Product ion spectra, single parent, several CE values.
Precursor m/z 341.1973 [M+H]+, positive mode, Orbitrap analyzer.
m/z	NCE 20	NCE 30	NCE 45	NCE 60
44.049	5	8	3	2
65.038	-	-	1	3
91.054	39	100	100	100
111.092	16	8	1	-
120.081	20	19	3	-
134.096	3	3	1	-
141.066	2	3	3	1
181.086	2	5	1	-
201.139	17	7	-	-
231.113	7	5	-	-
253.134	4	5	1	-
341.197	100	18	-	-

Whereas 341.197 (C19H25N4O2+) is the most intense fragment under gentle conditions, 91.054 (C7H7+) prevails under harsh ones.
1. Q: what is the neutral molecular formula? C19H24N4O2
2. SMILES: Cn1c(N2CC3CN(Cc4ccccc4)CC3C2)cc(=O)n(C)c1=O
